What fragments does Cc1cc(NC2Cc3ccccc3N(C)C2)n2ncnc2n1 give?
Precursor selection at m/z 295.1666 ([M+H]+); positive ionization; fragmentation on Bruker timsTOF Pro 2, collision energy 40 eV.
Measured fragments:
- 91.0547 (3) (C7H7+)
- 105.0704 (3) (C8H9+)
- 117.0579 (9) (C8H7N+)
- 118.0656 (20) (C8H8N+)
- 129.0704 (3) (C10H9+)
- 130.0658 (18) (C9H8N+)
- 131.0737 (48) (C9H9N+)
- 144.0814 (6) (C10H10N+)
- 146.0971 (100) (C10H12N+)
Collision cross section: 172.3
